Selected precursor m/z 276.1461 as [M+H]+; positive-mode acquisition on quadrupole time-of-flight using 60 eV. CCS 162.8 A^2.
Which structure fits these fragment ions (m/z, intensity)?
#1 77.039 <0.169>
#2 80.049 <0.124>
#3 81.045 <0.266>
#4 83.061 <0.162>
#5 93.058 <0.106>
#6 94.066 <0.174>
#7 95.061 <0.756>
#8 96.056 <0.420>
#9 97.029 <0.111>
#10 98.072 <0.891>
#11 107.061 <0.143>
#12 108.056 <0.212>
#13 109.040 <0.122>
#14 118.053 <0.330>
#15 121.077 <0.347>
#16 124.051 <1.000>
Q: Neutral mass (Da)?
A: 275.1382
Q: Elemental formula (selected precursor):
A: C13H18N5O2+
Q: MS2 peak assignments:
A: 124.051 C5H6N3O+, 121.077 C7H9N2+, 98.072 C4H8N3+, 96.056 C4H6N3+, 95.061 C5H7N2+
Q: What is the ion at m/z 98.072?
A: C4H8N3+
Q: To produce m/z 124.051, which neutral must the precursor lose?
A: C8H12N2O
Q: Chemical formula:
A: C13H17N5O2
Q: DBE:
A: 8
Q: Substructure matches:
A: amide; pyrazole
Q: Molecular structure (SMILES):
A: Cc1cc(NC(=O)C2CCOC2c2cnn(C)c2)[nH]n1
